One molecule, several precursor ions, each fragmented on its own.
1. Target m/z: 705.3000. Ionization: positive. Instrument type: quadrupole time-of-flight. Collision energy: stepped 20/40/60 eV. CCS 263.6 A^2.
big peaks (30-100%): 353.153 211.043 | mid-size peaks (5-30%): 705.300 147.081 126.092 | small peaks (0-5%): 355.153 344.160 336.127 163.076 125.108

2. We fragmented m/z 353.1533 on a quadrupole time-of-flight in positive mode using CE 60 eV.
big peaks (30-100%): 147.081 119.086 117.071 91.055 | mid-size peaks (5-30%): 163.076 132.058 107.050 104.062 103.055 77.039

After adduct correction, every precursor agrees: 352.1464 from 705.3000 as [2M+H]+; 352.1460 from 353.1533 as [M+H]+.
Formula: C17H24N2O4S
Fragments: from the [2M+H]+ precursor, 353.153 C17H25N2O4S+; 211.043 C10H11O3S+; 147.081 C10H11O+; 126.092 C7H12NO+
Smiles: CC1(C)Cc2cc(S(=O)(=O)NC3CCC(=O)NC3(C)C)ccc2O1
Name: N-(2,2-dimethyl-6-oxopiperidin-3-yl)-2,2-dimethyl-2,3-dihydro-1-benzofuran-5-sulfonamide
